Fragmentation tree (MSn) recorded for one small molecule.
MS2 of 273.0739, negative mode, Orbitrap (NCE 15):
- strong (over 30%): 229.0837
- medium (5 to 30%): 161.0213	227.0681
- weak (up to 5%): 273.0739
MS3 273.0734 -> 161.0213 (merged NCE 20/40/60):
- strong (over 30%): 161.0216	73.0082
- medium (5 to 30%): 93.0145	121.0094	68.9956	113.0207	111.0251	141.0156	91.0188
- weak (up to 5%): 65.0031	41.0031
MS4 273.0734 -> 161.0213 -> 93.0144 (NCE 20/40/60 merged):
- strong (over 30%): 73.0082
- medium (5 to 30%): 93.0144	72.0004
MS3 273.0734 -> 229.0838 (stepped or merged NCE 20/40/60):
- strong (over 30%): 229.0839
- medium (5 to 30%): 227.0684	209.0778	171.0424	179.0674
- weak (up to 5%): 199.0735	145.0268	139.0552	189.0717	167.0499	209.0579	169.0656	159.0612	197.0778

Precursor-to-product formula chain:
C13H12F3O3- -(C3H9FO3)-> C10H3F2-
C13H12F3O3- -(CO2)-> C12H12F3O-
Which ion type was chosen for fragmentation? [M-H]-. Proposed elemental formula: C13H13F3O3. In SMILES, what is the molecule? O=C(O)C1(c2cccc(C(F)(F)F)c2)CCOCC1. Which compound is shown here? 4-[3-(trifluoromethyl)phenyl]oxane-4-carboxylic acid.
